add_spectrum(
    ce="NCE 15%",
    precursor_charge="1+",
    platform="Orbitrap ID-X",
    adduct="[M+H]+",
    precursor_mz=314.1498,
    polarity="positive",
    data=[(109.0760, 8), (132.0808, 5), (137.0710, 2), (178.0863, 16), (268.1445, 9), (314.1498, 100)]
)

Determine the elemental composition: C17H19N3O3. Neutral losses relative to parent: CH2O2 (formic acid (or H2O + CO)) to 268.1445. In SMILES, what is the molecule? Cc1n[nH]c(C)c1CC(=O)N1Cc2ccccc2C(C(=O)O)C1.
